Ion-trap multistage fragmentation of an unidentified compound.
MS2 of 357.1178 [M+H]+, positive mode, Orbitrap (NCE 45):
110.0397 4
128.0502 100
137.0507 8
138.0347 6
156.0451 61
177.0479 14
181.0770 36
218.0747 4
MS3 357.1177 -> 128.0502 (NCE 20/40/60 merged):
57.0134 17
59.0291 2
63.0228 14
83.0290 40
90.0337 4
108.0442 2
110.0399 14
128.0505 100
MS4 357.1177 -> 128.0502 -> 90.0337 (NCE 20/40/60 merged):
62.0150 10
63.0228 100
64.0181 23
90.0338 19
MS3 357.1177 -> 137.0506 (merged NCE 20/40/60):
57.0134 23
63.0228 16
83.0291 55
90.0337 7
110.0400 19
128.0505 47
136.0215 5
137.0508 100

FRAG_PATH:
C18H18FN4OS+ -(C11H12N2OS)-> C7H6FN2+
{"formula": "C18H17FN4OS", "smiles": "Cc1cc(F)cnc1C(=O)N1CCN(c2nsc3ccccc23)CC1"}
